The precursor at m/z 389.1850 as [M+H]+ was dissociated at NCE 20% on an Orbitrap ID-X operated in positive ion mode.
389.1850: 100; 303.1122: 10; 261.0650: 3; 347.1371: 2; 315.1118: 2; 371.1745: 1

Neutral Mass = 388.1778
Formula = C19H25ClN6O
Fragments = 303.1122 C14H16ClN6+
Smiles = CC(C)C(CO)Nc1nc(Nc2cccc(Cl)c2)c2ncn(C(C)C)c2n1
Name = purvalanol A
